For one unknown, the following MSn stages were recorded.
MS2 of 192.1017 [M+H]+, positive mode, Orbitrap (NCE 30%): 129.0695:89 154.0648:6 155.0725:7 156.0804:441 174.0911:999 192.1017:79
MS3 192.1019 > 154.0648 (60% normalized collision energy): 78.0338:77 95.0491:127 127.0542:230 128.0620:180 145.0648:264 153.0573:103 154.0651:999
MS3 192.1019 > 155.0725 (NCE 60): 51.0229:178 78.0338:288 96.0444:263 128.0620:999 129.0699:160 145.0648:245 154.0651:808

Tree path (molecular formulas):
C11H14NO2+ -(H6O2)-> C11H8N+
C11H14NO2+ -(H5O2)-> C11H9N+
Question: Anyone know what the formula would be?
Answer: C11H13NO2
Question: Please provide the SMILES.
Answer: O=C(O)c1ccccc1N1CCCC1
